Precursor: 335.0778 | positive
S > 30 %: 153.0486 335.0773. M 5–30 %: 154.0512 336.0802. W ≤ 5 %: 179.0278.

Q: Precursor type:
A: [M+H]+
Q: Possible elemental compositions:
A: C15H12F2N4OS (+1.6 ppm), C14H14ClF3N2O2 (+2.8 ppm), C13H17F2N2O2PS (-3.3 ppm), C11H12F2N4O6 (-5.9 ppm), C15H9F3N4O2 (+8.3 ppm); 99 CHNOPSFCl formulas within 10 ppm
Q: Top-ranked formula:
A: C15H12F2N4OS
Q: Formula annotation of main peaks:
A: 153.0486 C7H9N2S+
Q: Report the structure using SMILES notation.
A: Fc1ccc(-c2noc(C3CCCN3c3nccs3)n2)cc1F
Q: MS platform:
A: Bruker timsTOF Pro 2
Q: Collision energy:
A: 20 eV
Q: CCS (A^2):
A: 173.4
